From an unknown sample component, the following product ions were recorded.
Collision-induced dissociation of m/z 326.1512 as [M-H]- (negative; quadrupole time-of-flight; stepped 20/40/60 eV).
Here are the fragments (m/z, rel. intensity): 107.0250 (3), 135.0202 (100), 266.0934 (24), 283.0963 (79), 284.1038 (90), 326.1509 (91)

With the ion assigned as [M-H]-, the free molecule has mass 326.1512 + 1.0073 = 327.1585.
There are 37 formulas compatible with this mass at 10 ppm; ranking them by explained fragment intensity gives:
C18H21N3O3 +0.6 ppm, 100%
C9H23FN7O3P +0.2 ppm, 99%
C13H22ClN7O +3.2 ppm, 73%
Tied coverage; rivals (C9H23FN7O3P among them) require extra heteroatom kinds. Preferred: C18H21N3O3, +0.6 ppm, RDBE 10.
Candidate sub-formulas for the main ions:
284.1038 C15H14N3O3-, loss of propene (C3H6)
283.0963 C15H13N3O3-, loss of C3H7
266.0934 C15H12N3O2-, loss of C3H8O
135.0202 C6H3N2O2-, loss of C12H17NO
Proposed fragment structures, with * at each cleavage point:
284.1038 *Oc1cccnc1NC(=O)c1ccc(CNC(C)=O)cc1
283.0963 *Oc1cccnc1NC(=O)c1ccc(CNC(C)=O)cc1
266.0934 *c1cccnc1NC(=O)c1ccc(CNC(C)=O)cc1
135.0202 *Oc1cccnc1NC(*)=O
The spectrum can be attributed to 4-(acetamidomethyl)-N-[3-(propan-2-yloxy)pyridin-2-yl]benzamide, C18H21N3O3, CC(=O)NCc1ccc(C(=O)Nc2ncccc2OC(C)C)cc1.
